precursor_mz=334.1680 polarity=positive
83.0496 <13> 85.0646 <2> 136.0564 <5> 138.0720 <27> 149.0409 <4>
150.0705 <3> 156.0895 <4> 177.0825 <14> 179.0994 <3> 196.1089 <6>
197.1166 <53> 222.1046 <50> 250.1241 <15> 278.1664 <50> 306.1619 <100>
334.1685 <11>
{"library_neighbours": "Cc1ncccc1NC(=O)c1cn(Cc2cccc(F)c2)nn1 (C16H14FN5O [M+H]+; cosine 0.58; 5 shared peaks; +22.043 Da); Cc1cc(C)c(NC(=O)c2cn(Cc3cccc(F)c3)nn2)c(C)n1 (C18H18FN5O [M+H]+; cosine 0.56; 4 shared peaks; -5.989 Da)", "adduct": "[M+H]+", "candidate_formulas": "C11H23F4N5S (-0.9 ppm), C16H20FN5O2 (+1.9 ppm), C12H25F2NO7 (+2.4 ppm), C17H29Cl2NO (-5.7 ppm), C11H23N7O3S (+7.2 ppm); 37 CHNOPSFCl formulas within 10 ppm", "formula": "C16H20FN5O2", "fragments": "250.1241 C14H17FNO2+, 149.0409 C9H6FO+, 138.0720 C8H9FN+, 136.0564 C8H7FN+, 83.0496 C5H7O+", "groups": "amide; benzene ring; aryl fluoride", "smiles": "Cc1nnnn1C(Cc1cccc(F)c1)C(=O)NCC1CCOC1", "instrument": "Bruker timsTOF Pro 2", "collision_energy": "20 eV", "ccs": "178.4"}
